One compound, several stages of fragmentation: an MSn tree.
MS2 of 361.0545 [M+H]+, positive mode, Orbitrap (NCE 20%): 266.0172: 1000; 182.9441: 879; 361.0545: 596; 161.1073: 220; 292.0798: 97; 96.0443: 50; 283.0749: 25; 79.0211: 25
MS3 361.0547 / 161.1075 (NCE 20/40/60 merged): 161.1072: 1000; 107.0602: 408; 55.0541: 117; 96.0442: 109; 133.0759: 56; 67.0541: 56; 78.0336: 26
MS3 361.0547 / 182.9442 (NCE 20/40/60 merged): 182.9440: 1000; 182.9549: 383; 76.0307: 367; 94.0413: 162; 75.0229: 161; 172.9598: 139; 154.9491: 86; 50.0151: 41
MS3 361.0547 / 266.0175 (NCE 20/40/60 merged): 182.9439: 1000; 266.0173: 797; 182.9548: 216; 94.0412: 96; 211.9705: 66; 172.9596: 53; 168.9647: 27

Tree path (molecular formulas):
C17H18BrN2O2+, minus C7H5BrO2 gives C10H13N2+
C17H18BrN2O2+, minus C10H14N2O gives C7H4BrO+
C17H18BrN2O2+, minus C5H5NO gives C12H13BrNO+
Molecular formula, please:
C17H17BrN2O2
Structure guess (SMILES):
O=C(c1ccccc1Br)N1CCC(COc2ccccn2)C1
